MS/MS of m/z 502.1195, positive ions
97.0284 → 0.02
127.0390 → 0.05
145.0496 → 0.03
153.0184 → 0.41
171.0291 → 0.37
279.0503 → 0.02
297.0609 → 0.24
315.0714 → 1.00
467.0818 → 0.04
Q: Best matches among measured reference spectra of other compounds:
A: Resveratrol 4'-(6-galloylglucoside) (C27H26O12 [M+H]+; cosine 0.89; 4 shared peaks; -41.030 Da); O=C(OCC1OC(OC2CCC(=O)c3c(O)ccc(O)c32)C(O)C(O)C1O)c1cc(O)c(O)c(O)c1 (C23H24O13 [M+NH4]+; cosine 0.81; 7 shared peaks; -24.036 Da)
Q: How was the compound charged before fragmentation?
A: [M+NH4]+
Q: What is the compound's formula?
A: C20H20O14
Q: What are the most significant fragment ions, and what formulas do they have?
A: 315.0714 C13H15O9+; 297.0609 C13H13O8+; 171.0291 C7H7O5+; 153.0184 C7H5O4+; 127.0390 C6H7O3+
Q: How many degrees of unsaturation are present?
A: 11
Q: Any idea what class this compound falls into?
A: Tannins
Q: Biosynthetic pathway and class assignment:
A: Shikimates and Phenylpropanoids / Phenolic acids (C6-C1)
Q: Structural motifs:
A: ester; phenol; alcohol; glycoside; benzene ring
Q: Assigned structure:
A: O=C(OCC1OC(OC(=O)c2cc(O)c(O)c(O)c2)C(O)C(O)C1O)c1cc(O)c(O)c(O)c1
Q: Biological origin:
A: Phyllanthus emblica, Terminalia chebula, Vachellia tortilis and 5 more
Q: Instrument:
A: Orbitrap ID-X
Q: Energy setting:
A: NCE 15%
